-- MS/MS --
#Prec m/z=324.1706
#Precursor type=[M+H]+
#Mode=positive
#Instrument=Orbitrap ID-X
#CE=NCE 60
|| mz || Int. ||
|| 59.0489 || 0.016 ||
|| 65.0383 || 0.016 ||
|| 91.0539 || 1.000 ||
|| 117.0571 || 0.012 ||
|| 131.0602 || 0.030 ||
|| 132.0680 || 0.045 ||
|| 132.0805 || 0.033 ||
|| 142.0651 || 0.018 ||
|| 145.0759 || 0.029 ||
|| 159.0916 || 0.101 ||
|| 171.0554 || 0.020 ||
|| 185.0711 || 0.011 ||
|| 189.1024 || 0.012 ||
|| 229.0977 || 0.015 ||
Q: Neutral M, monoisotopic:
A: 323.1634
Q: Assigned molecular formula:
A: C19H21N3O2
Q: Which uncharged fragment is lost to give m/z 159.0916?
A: C9H11NO2
Q: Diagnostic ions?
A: 91.0539 = benzyl/tropylium
Q: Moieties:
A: methoxy; urea; benzene ring; indole
Q: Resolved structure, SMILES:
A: C(NC(=O)Nc1cccc2c1ccn2CCOC)c1ccccc1
Q: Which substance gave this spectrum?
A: 1-benzyl-3-(1-(2-methoxyethyl)-1H-indol-4-yl)urea
